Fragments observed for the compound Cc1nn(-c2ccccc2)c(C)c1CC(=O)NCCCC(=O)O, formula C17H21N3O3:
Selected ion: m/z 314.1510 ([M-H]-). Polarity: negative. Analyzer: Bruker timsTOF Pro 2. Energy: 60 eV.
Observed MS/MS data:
big peaks: 102.0555 [C4H8NO2-]. mid-size peaks: 84.0447 [C4H6NO-],109.0758 [C6H9N2-],142.0660 [C10H8N-]. small peaks: 144.0825.
CCS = 176.2
